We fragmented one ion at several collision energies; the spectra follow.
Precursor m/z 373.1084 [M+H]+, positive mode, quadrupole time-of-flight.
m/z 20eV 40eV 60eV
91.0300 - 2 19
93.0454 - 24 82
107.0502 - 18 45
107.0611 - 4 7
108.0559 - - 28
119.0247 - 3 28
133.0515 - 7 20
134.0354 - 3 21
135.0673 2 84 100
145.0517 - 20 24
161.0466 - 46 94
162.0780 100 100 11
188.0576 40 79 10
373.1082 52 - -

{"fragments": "188.0576 C8H6N5O+; 162.0780 C7H8N5+; 145.0517 C7H5N4+; 134.0354 C6H4N3O+; 119.0247 C6H3N2O+; 108.0559 C5H6N3+; 93.0454 C5H5N2+; 91.0300 C5H3N2+", "formula": "C16H16N6O3S", "smiles": "CS(=O)(=O)c1ccc(CNC(=O)Nc2cccnc2-n2cncn2)cc1"}
